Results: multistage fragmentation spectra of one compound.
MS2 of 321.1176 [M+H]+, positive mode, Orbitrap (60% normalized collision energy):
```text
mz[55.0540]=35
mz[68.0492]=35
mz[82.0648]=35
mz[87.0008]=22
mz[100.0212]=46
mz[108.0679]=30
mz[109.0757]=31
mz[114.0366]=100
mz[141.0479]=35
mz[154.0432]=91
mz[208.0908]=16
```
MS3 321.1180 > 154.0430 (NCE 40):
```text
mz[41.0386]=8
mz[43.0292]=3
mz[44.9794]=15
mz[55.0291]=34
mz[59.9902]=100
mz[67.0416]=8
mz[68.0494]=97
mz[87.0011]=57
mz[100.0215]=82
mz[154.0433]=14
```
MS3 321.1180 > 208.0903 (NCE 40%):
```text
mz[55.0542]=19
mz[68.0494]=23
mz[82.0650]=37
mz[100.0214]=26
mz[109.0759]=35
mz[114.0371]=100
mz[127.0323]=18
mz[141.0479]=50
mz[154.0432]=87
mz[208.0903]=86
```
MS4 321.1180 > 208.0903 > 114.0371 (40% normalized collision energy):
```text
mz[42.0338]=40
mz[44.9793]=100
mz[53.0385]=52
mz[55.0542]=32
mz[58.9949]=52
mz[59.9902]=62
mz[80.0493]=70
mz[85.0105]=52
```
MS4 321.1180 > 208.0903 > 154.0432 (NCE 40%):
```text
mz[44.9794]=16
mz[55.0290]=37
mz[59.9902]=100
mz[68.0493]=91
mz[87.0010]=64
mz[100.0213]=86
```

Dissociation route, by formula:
C15H18FN4OS+ -(C9H10FNO)-> C6H8N3S+
C15H18FN4OS+ -(C5H4FNO)-> C10H14N3S+ -(C4H6)-> C6H8N3S+
Anyone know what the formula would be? C15H17FN4OS
Inferred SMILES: Fc1ccc(OCC2CCN(c3nc(C4CC4)ns3)C2)nc1
Name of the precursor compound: 2-{[1-(3-cyclopropyl-1,2,4-thiadiazol-5-yl)pyrrolidin-3-yl]methoxy}-5-fluoropyridine
